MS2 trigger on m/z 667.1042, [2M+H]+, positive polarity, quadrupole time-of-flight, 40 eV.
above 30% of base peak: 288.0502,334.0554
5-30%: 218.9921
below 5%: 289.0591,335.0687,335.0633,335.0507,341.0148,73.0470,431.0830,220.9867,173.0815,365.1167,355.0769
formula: C13H13F2NO5S
fragments: 334.0554 C13H14F2NO5S+; 218.9921 C8H5F2O3S+
smiles: O=C(c1ccc(S(=O)(=O)C(F)F)cc1)N1CCCC1C(=O)O
